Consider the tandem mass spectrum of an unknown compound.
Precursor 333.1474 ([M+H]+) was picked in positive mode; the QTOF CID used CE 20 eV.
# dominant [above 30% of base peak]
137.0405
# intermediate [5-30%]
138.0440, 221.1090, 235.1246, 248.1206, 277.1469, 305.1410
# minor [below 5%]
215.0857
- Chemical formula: C15H17FN6O2
- Annotated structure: Cc1cccc(C(=O)N2CCN(C(=O)Cn3cnnn3)CC2)c1F
